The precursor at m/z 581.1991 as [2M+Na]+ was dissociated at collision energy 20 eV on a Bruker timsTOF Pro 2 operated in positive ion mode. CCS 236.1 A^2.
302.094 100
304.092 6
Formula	C13H17N3O2S
